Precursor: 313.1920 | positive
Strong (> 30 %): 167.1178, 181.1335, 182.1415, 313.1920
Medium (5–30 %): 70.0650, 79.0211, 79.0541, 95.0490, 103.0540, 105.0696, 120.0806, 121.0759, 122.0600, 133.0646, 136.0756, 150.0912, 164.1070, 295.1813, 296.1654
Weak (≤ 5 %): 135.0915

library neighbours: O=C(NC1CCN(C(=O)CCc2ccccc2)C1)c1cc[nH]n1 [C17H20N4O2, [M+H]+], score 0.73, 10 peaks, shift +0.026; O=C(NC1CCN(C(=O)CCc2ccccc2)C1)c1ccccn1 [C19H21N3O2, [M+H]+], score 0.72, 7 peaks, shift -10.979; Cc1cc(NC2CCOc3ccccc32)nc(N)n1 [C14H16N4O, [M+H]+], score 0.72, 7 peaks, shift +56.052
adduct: [M+H-H2O]+
formula: C19H26N2O3
precursor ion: C19H25N2O2+
smiles: CC1(C)C2OCCCC2C1(N)C(=O)NC1c2ccccc2CC1O
instrument: Orbitrap ID-X, MSn scans merged into one pseudo-MS2
collision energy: merged NCE 20/30/40/60
